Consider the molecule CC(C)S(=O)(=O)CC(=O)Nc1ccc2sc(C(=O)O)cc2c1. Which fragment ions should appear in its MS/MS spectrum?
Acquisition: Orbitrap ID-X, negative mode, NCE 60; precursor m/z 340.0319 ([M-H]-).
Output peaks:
| m/z | rel. int. | ion |
|---|---|---|
| 41.9981 | 13 | CNO- |
| 63.9619 | 65 | O2S- |
| 78.9854 | 93 | CH3O2S- |
| 107.0167 | 17 | C3H7O2S- |
| 133.0111 | 8 | C8H5S- |
| 147.0142 | 100 | C8H5NS- |
| 148.0221 | 16 | C8H6NS- |
| 174.0013 | 90 | C9H4NOS- |
